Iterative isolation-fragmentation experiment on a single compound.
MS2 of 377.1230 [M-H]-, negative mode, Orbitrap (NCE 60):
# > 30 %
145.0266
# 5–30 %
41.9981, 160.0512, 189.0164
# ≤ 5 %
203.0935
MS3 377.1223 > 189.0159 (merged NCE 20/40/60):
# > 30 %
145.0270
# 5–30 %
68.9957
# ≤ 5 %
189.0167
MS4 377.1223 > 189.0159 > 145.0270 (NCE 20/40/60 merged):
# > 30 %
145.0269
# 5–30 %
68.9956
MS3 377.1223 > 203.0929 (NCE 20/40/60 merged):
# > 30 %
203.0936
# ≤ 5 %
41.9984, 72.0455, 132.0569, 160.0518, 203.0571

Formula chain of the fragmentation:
C18H16F3N4O2- -(C8H5F3O)-> C10H11N4O-
1. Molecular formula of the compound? C18H17F3N4O2
2. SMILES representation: CCN1CCN(c2ccc(NC(=O)c3ccc(C(F)(F)F)cc3)cn2)C1=O
3. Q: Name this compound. N-[6-(3-ethyl-2-oxoimidazolidin-1-yl)pyridin-3-yl]-4-(trifluoromethyl)benzamide
